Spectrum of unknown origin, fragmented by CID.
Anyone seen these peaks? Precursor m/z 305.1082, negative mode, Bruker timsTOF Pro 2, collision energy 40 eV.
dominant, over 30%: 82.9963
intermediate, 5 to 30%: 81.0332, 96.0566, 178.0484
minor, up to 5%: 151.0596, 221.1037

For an [M-H]- ion, the uncharged species has mass 305.1082 + 1.0073 = 306.1155 Da.
Accurate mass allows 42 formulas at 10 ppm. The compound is C14H18N4O2S (+1.4 ppm, 8 rings plus double bonds).
Fragment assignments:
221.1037 C10H13N4O2-, loss of C4H4S
178.0484 C7H6N4O2-, loss of C7H11S
96.0566 C4H6N3-, loss of C10H11NO2S
82.9963 C4H3S-, loss of C10H14N4O2
81.0332 C5H5O-, loss of C9H12N4OS
Product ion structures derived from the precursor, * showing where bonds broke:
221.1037 *C(=O)NC(C(=O)Nc1ccn(C)n1)C(C)C
178.0484 *C(=O)NC(*)C(=O)Nc1ccn(C)n1
96.0566 *Nc1ccn(C)n1
82.9963 *c1cccs1
Note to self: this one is CC(C)C(NC(=O)c1cccs1)C(=O)Nc1ccn(C)n1, C14H18N4O2S.
